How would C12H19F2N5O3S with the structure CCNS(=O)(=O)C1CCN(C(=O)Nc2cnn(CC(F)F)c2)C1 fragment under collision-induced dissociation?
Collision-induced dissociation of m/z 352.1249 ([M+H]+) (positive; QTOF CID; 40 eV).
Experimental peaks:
70.0664 40
86.0608 18
98.0974 100
134.0272 26
141.1030 76
146.0536 33
174.0481 60
179.0859 36
Ion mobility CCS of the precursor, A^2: 180.1
